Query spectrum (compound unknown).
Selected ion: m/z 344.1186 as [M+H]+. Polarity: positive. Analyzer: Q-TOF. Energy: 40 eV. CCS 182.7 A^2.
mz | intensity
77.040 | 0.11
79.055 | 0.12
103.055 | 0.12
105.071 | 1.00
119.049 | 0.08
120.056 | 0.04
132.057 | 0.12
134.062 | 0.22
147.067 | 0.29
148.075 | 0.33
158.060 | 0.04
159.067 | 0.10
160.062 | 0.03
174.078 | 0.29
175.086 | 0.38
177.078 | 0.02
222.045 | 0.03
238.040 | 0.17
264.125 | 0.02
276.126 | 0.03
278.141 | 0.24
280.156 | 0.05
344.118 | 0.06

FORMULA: C16H17N5O2S
SMILES: Cc1ccc(C)c(S(=O)(=O)Nc2nccc(-c3cnn(C)c3)n2)c1
